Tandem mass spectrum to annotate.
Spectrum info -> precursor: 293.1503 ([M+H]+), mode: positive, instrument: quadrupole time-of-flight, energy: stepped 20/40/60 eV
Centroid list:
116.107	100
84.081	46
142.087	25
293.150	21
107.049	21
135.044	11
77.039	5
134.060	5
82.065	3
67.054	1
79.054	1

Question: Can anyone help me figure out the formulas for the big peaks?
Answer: 142.087 C7H12NO2+, 135.044 C8H7O2+, 116.107 C6H14NO+, 107.049 C7H7O+, 84.081 C5H10N+
Question: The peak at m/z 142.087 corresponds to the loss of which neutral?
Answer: C8H9NO2
Question: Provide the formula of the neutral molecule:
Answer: C15H20N2O4
Question: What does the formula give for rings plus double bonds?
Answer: 7
Question: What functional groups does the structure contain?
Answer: carboxylic acid, methoxy, urea, benzene ring, pyrrolidine
Question: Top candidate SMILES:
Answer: COCC1CCN(C(=O)NCc2ccc(C(=O)O)cc2)C1
